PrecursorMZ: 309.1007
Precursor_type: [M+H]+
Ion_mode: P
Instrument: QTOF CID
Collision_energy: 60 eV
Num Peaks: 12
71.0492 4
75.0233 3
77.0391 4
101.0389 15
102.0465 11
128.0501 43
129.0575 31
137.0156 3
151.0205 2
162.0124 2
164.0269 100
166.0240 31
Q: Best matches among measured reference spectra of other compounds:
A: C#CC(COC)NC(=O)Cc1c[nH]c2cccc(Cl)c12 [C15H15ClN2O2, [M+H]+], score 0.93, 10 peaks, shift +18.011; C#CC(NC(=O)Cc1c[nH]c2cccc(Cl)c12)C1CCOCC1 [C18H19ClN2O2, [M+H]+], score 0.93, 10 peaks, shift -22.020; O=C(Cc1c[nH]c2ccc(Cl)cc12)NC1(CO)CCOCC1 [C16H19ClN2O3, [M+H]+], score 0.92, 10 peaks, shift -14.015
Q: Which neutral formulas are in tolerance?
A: C10H20ClF3N2OS (-0.9 ppm), C15H17ClN2O3 (+2.1 ppm), C10H14F6N2O2 (-8.2 ppm), C9H15F2N6O2P (-9.1 ppm); 55 CHNOPSFCl formulas within 10 ppm
Q: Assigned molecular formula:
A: C15H17ClN2O3
Q: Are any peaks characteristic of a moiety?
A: 77.0391 = phenyl
Q: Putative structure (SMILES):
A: COCC1(O)CN(C(=O)Cc2c[nH]c3cccc(Cl)c23)C1
